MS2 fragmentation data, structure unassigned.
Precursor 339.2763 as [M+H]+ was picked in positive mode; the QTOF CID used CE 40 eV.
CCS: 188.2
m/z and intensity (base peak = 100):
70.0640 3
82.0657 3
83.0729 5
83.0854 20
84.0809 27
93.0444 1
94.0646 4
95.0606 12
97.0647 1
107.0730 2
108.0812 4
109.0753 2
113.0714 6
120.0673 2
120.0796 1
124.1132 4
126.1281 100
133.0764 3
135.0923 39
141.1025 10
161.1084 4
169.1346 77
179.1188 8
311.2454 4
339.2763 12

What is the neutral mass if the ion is [M+H]+? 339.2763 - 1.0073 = 338.2690 Da.
Got 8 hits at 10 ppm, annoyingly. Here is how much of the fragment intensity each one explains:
C11H34N10S +0.5 ppm, 46%
C18H34N4O2 +2.5 ppm, 95%
C11H31FN10O +7.1 ppm, 47%
C13H32F2N8 -8.2 ppm, 46%
C23H34N2 -9.4 ppm, 66%
No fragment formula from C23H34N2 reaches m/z 169.1346, yet C18H34N4O2 explains it as C9H17N2O+.
Final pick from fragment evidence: C18H34N4O2, at +2.5 ppm, RDBE 4.
Given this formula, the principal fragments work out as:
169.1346 C9H17N2O+, loss of C9H18N2O
135.0923 C8H11N2+, loss of C10H24N2O2
126.1281 C8H16N+, loss of C10H19N3O2
84.0809 C5H10N+, loss of C13H25N3O2; tetrahydropyridinium (piperidine type)
83.0854 C6H11+, loss of C12H24N4O2
Structural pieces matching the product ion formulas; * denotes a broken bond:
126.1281 *C1CCN(C)CC1(C)C
Compound: CCN(CC)C1CCN(C(=O)C(=O)NC2CCN(C)CC2(C)C)C1; Formula: C18H34N4O2
